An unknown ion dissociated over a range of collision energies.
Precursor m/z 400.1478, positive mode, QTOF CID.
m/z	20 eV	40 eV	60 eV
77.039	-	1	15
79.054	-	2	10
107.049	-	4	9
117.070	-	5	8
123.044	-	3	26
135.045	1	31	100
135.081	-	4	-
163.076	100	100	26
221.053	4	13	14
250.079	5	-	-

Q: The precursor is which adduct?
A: [M+H]+
Q: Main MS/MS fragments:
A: 221.053 C11H7F2N2O+, 135.045 C8H7O2+, 123.044 C7H7O2+, 77.039 C6H5+
Q: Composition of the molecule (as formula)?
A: C21H19F2N3O3
Q: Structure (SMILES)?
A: Cc1cc(C(=O)NCc2ccc3c(c2)OCCCO3)nn1-c1c(F)cccc1F
